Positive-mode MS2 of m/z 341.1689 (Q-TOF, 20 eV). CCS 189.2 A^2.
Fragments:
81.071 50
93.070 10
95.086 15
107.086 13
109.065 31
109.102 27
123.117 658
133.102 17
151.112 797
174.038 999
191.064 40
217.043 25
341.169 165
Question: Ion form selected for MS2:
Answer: [M+H]+
Question: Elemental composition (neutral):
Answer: C20H24N2OS
Question: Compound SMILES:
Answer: CC(C)=CC1C(C(=O)NC(c2ccccc2)c2nccs2)C1(C)C
